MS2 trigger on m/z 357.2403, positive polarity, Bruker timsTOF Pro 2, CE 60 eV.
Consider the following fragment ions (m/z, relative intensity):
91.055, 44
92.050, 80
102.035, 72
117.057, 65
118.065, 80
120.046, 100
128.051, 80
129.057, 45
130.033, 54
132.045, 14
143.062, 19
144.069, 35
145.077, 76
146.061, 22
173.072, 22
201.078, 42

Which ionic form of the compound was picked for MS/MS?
[M+H]+
Fragmentation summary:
145.077 C9H9N2+; 128.051 C9H6N+; 120.046 C7H6NO+; 118.065 C8H8N+; 92.050 C6H6N+
Which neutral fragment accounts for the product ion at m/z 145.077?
C10H20N4O
Deduce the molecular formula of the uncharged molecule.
C19H28N6O
What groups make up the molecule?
amide, tertiary amine, aniline nitrogen, benzene ring, piperazine
Identify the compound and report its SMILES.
CN1CCN(C(=O)c2ccc(NCc3cn(C(C)(C)C)nn3)cc2)CC1
